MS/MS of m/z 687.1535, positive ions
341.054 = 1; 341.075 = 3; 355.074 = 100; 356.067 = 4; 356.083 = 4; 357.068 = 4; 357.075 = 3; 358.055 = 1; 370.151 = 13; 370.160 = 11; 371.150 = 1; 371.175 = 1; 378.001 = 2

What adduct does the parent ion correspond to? [2M+Na]+. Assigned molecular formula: C16H16N2O4S. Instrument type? Bruker timsTOF Pro 2. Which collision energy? 20 eV. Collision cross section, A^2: 246.3.
